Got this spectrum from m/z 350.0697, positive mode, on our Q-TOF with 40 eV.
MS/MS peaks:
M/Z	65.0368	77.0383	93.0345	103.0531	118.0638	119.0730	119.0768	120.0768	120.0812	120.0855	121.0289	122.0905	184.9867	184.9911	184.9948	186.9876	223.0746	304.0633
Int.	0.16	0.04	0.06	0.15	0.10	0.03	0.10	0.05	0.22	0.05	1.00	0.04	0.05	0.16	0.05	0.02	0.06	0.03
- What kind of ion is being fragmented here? [M+H]+
- What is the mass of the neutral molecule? 349.0620
- What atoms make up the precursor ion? C16H16NO6S+
- Label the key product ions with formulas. 184.9911 C7H5O4S+, 121.0289 C7H5O2+, 120.0812 C8H10N+
- Propose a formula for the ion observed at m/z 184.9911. C7H5O4S+
- Neutral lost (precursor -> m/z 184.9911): C9H11NO2
- Do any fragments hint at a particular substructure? 120.0812 = phenylalanine immonium; 77.0383 = phenyl
- Which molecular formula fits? C16H15NO6S
- rdbe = 10
- Which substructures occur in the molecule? carboxylic acid; sulfonamide; benzene ring
- Structure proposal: c1ccccc1CC(NS(=O)(=O)c1cccc2c1OCO2)C(=O)O
